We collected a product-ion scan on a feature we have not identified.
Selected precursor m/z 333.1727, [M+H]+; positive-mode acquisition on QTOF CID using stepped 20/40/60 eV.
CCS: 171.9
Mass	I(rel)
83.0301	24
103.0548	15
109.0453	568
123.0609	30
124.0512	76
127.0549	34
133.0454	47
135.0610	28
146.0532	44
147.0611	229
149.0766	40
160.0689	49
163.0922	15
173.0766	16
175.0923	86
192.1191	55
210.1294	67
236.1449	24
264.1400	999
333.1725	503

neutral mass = 332.1649
precursor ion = C17H22FN4O2+
fragments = 264.1400 C15H19FNO2+; 147.0611 C10H8F+; 109.0453 C7H6F+
diagnostic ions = 109.0453 = fluorobenzyl
formula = C17H21FN4O2
rdbe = 9
groups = amide; alcohol; benzene ring; pyrrolidine; aryl fluoride
smiles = O=C(CCn1cncn1)N1CCC(CO)(Cc2ccc(F)cc2)C1
